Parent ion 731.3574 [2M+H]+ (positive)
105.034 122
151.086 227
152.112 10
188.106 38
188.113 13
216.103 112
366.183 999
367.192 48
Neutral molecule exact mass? 365.1739
What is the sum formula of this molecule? C21H23N3O3
Translate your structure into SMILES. CC1CN(C(=O)C2CCN(C(=O)c3ccccc3)CC2)c2cccnc2O1
MS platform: Bruker timsTOF Pro 2
CE: 20/40/60 eV combined
Collision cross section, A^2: 284.1
